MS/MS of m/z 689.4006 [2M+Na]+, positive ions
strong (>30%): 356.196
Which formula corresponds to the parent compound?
C18H27N3O3
Instrument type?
Bruker timsTOF Pro 2
CE:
40 eV
CCS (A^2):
264.8
